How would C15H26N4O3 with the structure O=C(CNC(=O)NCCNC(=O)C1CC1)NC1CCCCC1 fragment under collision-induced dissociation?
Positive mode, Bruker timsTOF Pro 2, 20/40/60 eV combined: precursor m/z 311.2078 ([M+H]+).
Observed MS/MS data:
strong (>30%): 157.1344 [C8H17N2O+]
medium (5-30%): 69.0340 [C4H5O+] 75.0559 [C2H7N2O+] 83.0859 [C6H11+] 100.1125 [C6H14N+] 112.0762 [C6H10NO+] 129.1029 [C6H13N2O+] 155.0824 [C7H11N2O2+] 212.1035 [C9H14N3O3+]
weak (<5%): 87.0557 [C3H7N2O+] 101.0351 [C3H5N2O2+] 183.1131 [C9H15N2O2+] 184.1086 [C8H14N3O2+] 311.2084 [C15H27N4O3+]
